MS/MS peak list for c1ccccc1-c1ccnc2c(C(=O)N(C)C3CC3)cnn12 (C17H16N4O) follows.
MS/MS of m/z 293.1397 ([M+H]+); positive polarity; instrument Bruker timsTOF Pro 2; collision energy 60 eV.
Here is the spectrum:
+++ (>30%) | 140.0500 167.0611 222.0667 [C13H8N3O+]
++ (5-30%) | 103.0521 115.0545 128.0501 194.0721 [C12H8N3+]
